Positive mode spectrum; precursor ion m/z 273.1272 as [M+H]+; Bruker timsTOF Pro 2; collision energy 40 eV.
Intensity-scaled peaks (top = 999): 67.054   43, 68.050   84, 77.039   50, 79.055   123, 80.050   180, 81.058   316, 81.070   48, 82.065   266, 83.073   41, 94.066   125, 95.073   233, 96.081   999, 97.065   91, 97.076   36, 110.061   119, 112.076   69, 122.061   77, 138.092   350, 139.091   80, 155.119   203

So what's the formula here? C12H20N2O3S. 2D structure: Cc1noc(C)c1CC(C)NS(=O)(=O)C1CCC1.
